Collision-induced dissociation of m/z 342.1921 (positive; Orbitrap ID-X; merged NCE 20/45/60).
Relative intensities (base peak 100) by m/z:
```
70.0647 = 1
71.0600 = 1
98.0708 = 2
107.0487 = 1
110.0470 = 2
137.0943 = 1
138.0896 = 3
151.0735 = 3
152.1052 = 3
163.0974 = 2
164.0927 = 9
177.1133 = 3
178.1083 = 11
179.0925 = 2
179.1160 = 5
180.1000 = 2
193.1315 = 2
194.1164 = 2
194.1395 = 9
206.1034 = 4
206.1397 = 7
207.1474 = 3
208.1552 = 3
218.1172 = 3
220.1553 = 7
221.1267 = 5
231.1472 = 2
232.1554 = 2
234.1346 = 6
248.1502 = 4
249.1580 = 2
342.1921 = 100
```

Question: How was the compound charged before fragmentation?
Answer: [M+H]+
Question: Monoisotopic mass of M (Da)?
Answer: 341.1852
Question: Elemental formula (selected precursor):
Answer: C18H24N5O2+
Question: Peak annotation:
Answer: 220.1553 C11H18N5+, 206.1397 C10H16N5+, 194.1395 C9H16N5+, 178.1083 C8H12N5+, 164.0927 C7H10N5+
Question: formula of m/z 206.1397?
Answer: C10H16N5+
Question: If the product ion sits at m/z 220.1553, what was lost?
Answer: C7H6O2
Question: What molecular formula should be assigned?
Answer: C18H23N5O2
Question: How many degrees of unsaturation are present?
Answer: 10
Question: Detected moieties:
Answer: amide; aniline nitrogen; benzene ring; pyrrolidine; pyrimidine
Question: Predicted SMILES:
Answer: CN(C)c1nc(N2CCCC2)ncc1NC(=O)COc1ccccc1
